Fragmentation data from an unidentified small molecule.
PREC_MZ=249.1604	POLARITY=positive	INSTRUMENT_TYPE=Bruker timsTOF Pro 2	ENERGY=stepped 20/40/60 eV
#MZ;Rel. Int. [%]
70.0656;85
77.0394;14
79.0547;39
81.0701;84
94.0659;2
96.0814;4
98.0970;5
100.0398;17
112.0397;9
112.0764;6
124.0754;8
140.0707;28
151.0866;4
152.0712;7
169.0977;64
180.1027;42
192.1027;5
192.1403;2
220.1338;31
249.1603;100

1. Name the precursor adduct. [M+H]+
2. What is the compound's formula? C14H20N2O2
3. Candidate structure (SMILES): O=C(NC1CC=CCC1)C1CC(=O)N(C2CC2)C1
